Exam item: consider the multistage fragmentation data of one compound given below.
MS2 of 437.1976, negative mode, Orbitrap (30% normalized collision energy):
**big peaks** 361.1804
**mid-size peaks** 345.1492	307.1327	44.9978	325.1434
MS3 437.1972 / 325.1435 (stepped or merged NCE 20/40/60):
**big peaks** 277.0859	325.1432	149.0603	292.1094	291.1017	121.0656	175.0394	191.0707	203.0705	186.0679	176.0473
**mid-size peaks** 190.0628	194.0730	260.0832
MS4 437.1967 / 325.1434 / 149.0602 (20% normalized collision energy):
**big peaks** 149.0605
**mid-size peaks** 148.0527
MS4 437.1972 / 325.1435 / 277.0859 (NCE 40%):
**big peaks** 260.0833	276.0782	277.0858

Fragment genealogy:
C23H30FO7-, minus C3H9FO3 gives C20H21O4-, minus C11H12O2 gives C9H9O2-
C23H30FO7-, minus C3H9FO3 gives C20H21O4-, minus C2H8O gives C18H13O3-
Question: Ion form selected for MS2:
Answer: [M+HCOO]-
Question: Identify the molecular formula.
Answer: C22H29FO5
Question: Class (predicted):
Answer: Steroids and steroid derivatives / Hydroxysteroids
Question: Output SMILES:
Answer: CC1CC2C3CCC4=CC(=O)C=CC4(C)C3(F)C(O)CC2(C)C1(O)C(=O)CO
